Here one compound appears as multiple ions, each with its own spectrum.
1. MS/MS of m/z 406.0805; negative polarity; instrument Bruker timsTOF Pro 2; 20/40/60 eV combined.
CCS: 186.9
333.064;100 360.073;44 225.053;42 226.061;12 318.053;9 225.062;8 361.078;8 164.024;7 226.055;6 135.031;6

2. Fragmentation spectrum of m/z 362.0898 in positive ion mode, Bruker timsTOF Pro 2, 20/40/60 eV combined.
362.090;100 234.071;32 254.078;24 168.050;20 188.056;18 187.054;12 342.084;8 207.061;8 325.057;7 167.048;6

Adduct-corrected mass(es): 361.0823 from 406.0805 as [M+HCOO]-, 361.0825 from 362.0898 as [M+H]+.
Elemental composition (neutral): C13H14F3N5O2S. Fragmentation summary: from the [M+H]+ precursor, 342.084 C13H14F2N5O2S+, 325.057 C13H11F2N4O2S+. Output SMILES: CN(C)S(=O)(=O)c1cnn(-c2ccc(C(=N)N)c(C(F)(F)F)c2)c1.
